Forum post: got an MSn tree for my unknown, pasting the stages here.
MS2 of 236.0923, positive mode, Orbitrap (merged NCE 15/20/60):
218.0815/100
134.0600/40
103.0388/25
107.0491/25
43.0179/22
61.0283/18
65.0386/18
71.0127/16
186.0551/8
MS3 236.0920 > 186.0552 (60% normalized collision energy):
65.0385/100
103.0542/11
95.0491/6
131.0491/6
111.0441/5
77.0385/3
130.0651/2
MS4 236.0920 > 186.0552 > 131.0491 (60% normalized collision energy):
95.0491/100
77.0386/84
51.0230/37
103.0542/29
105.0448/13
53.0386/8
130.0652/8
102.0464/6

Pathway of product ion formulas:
C12H14NO4+ -(CH6O2)-> C11H8NO2+ -(C2HNO)-> C9H7O+
Question: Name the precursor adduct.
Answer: [M+H]+
Question: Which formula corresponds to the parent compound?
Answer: C12H13NO4
Question: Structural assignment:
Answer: COC(=O)CC1CC(c2ccc(O)cc2)=NO1
Question: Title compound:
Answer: 3-(4-HYDROXYPHENYL)-4,5-DIHYDRO-5-ISOXAZOLE-ACETIC ACID METHYL ESTER
